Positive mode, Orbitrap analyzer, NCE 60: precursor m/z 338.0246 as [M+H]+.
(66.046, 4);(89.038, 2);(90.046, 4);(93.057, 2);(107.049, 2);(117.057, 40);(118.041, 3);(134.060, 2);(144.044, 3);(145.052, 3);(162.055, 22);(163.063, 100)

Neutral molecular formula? C15H12ClNO4S
RDBE: 10
What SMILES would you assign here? O=C(O)c1cccc2c1N(S(=O)(=O)c1ccccc1Cl)CC2
